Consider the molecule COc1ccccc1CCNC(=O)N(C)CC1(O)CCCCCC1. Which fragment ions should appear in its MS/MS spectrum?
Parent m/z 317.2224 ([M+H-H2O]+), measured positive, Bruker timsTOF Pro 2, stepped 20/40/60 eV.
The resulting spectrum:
67.0540 19 C5H7+
79.0542 22 C6H7+
81.0697 26 C6H9+
105.0701 13 C8H9+
109.1013 35 C8H13+
119.0243 14
135.0806 30 C9H11O+
140.1440 85 C9H18N+
166.1230 14 C10H16NO+
212.0828 15
238.0613 25
317.2228 100 C19H29N2O2+
CCS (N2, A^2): 177.0
